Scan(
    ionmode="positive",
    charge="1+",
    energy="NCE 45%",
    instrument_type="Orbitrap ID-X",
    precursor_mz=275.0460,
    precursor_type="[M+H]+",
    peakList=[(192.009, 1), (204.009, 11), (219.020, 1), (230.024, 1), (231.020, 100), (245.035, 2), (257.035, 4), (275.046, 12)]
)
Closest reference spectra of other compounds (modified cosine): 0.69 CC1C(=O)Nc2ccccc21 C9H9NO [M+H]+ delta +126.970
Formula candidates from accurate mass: C11H9F3N2OS (-0.2 ppm), C8H7F5N2O3 (+3.8 ppm), C9H16Cl2O5 (+4.5 ppm); 23 CHNOPSFCl formulas within 5 ppm
Which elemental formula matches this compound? C11H9F3N2OS
Parent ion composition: C11H10F3N2OS+
RDBE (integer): 7
Structure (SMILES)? FC(F)(F)c1ccc2sc(N3CC(O)C3)nc2c1
